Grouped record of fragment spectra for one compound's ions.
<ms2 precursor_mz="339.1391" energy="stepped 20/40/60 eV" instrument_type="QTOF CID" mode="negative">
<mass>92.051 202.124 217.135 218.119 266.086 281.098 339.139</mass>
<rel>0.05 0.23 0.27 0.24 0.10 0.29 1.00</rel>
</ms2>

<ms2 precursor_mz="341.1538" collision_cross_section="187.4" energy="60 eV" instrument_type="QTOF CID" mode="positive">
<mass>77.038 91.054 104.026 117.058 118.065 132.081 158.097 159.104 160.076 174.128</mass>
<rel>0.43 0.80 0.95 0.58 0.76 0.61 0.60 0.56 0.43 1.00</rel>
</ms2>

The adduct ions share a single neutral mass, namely 340.1464 from 339.1391 as [M-H]-, 340.1465 from 341.1538 as [M+H]+.
Q: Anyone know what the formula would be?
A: C16H24N2O4S
Q: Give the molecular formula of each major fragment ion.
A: from the [M+H]+ precursor, 174.128 C12H16N+, 158.097 C11H12N+, 132.081 C9H10N+, 118.065 C8H8N+, 104.026 C7H4O+
Q: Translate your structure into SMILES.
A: CC(O)CNS(=O)(=O)c1ccc(C(=O)N2CCCCCC2)cc1
